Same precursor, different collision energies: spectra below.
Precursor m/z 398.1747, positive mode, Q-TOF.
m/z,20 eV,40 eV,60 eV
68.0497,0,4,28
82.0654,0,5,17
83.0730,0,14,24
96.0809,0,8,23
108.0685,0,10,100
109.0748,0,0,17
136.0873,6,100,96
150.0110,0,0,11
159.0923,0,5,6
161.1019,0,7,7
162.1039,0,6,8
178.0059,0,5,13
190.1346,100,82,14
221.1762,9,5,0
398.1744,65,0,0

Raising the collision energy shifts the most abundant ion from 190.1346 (C11H16N3+) to 108.0685 (C6H8N2+).
1. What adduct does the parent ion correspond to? [M+H]+
2. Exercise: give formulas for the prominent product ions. 190.1346 C11H16N3+; 178.0059 C9H5ClNO+; 150.0110 C8H5ClN+; 136.0873 C7H10N3+; 108.0685 C6H8N2+; 96.0809 C6H10N+; 83.0730 C5H9N+; 82.0654 C5H8N+
3. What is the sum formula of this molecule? C21H24ClN5O
4. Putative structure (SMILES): Cc1cc(CN2CCC(N(C)C(=O)c3[nH]c4ccccc4c3Cl)CC2)ncn1
